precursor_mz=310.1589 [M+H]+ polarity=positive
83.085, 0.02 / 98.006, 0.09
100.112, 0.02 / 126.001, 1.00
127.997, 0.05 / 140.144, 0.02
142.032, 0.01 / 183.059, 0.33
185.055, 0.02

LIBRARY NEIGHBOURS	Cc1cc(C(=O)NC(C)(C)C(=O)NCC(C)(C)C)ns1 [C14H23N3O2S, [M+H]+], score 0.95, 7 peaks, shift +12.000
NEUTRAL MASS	309.1511
FORMULA	C15H23N3O2S
FRAGMENTS	183.059 C8H11N2OS+; 126.001 C5H4NOS+; 98.006 C4H4NS+
SMILES	Cc1cc(C(=O)NC(C)(C)C(=O)NCC2CCCC2)ns1
INSTRUMENT	Bruker timsTOF Pro 2
COLLISION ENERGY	40 eV
CCS	178.6
